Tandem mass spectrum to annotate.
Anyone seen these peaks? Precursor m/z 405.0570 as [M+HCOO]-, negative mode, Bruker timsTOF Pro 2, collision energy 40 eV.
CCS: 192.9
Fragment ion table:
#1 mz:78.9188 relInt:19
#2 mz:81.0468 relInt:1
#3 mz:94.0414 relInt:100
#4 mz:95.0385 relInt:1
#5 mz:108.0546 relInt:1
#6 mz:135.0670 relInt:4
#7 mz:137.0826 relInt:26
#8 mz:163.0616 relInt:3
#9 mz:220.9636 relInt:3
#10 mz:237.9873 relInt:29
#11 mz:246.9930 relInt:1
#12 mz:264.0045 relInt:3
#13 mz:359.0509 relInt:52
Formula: C16H17BrN4O
Smiles: O=C(NCCNc1cnccn1)C1CC1c1ccc(Br)cc1
